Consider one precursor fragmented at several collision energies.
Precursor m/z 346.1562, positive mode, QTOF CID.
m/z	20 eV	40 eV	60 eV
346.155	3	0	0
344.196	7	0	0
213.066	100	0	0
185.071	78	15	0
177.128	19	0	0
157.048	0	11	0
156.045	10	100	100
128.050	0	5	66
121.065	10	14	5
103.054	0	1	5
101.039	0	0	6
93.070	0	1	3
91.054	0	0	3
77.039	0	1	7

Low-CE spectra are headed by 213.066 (C12H9N2O2+); high-CE spectra are headed by 156.045 (C10H6NO+).
{"adduct": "[M+H]+", "fragments": "213.066 C12H9N2O2+; 185.071 C11H9N2O+; 156.045 C10H6NO+; 128.050 C9H6N+", "formula": "C21H19N3O2", "smiles": "O=C(NCC(=O)N1CCCc2ccccc21)c1cccc2cccnc12", "name": "N-[2-oxo-2-(1,2,3,4-tetrahydroquinolin-1-yl)ethyl]quinoline-8-carboxamide"}
